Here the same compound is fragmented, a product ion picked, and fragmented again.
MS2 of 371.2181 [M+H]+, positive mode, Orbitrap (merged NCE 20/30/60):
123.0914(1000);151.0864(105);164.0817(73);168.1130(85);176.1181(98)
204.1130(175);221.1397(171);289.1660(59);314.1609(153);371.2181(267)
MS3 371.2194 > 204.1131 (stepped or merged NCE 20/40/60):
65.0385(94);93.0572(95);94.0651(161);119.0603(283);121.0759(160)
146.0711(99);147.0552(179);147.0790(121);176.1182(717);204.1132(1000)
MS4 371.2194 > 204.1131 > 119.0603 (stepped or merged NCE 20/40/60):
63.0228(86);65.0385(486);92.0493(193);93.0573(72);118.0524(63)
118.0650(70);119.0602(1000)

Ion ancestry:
C19H27N6O2+ -(C8H13N3O)-> C11H14N3O+ -(C4H7NO)-> C7H7N2+
Empirical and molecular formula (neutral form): C19H26N6O2. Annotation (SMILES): Cc1nn(C)c(C)c1CC(=O)NC1CC(=O)N(C2CC2)C1c1ccnn1C.
